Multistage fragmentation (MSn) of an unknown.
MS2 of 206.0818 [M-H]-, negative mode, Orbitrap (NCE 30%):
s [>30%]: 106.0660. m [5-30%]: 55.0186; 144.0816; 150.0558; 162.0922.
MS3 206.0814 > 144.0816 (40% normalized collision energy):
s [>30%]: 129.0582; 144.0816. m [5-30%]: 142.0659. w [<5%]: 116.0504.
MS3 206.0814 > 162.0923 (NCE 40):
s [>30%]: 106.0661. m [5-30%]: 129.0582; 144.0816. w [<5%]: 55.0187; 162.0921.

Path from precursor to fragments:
C11H12NO3- -(CH2O3)-> C10H10N-
C11H12NO3- -(CO2)-> C10H12NO-
{"formula": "C11H13NO3", "smiles": "CCC(=O)Nc1c(C)cccc1C(=O)O"}
